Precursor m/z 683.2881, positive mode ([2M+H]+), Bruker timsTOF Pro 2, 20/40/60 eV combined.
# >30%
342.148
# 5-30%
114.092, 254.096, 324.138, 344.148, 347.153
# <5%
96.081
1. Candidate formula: C15H23N3O4S
2. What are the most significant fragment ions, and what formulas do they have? 342.148 C15H24N3O4S+, 254.096 C11H16N3O2S+, 114.092 C6H12NO+
3. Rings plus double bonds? 6
4. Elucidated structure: Cc1cc(S(N)(=O)=O)cc(NC(=O)CN2CCC(O)CC2)c1C
5. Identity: N-(2,3-dimethyl-5-sulfamoylphenyl)-2-(4-hydroxypiperidin-1-yl)acetamide
